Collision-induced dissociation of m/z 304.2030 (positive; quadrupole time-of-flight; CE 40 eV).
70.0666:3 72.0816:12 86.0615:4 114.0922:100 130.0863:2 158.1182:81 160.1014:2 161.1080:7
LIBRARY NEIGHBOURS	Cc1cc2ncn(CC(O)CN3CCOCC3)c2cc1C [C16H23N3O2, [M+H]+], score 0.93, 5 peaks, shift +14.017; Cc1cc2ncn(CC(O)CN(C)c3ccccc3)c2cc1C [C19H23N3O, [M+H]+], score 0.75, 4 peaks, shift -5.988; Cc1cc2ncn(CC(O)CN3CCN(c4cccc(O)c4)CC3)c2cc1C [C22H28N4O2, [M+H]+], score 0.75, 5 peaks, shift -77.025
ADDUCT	[M+H]+
CANDIDATE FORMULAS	C17H25N3O2 (+3.5 ppm), C14H29N3O2S (-7.7 ppm), C12H23F2N7 (-8.5 ppm), C22H25N (-9.8 ppm); 12 CHNOPSFCl formulas within 10 ppm
FORMULA	C17H25N3O2
SMILES	Cc1cc2ncn(CC(O)CN3CCCOCC3)c2cc1C
NAME	1-(5,6-dimethyl-1H-1,3-benzodiazol-1-yl)-3-(1,4-oxazepan-4-yl)propan-2-ol
